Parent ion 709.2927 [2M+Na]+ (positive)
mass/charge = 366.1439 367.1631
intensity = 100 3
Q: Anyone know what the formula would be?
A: C18H21N3O4
Q: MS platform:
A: Bruker timsTOF Pro 2
Q: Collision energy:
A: 20 eV
